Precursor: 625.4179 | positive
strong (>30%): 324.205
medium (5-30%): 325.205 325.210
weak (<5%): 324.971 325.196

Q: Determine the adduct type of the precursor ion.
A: [2M+Na]+
Q: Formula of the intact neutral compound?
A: C18H27N3O
Q: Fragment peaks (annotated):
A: 324.205 C18H27N3NaO+
Q: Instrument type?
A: Bruker timsTOF Pro 2
Q: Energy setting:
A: stepped 20/40/60 eV
